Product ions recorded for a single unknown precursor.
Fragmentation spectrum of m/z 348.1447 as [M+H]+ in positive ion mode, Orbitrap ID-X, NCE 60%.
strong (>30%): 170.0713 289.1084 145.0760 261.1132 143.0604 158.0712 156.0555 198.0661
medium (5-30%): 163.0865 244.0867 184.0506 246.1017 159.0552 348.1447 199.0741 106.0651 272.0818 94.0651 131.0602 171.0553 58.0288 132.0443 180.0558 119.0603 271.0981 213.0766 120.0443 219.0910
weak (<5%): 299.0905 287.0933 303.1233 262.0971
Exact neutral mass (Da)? 347.1382. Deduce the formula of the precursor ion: C19H18N5O2+. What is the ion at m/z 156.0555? C9H6N3+. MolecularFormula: C19H17N5O2. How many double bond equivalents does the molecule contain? 14. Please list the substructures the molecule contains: amide, aniline nitrogen, benzene ring, imidazole. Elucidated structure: CNC(=O)c1cccc(N2CC(O)=C(c3nc4ccccc4[nH]3)C2=N)c1.
